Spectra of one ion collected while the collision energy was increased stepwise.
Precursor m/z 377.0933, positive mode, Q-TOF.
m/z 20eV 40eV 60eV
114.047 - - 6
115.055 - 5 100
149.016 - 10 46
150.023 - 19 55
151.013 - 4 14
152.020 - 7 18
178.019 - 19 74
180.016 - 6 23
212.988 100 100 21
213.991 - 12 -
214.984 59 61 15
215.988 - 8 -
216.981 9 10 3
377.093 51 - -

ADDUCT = [M+H]+
FRAGMENTS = 212.988 C10H7Cl2O+, 150.023 C9H7Cl+, 149.016 C9H6Cl+
FORMULA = C18H18Cl2N4O
SMILES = c1(Cl)cc(Cl)c2c(c1)C=C(CN1CCN(c3cccnn3)CC1)CO2
NAME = 3-{4-[(6,8-dichloro-2H-chromen-3-yl)methyl]piperazin-1-yl}pyridazine
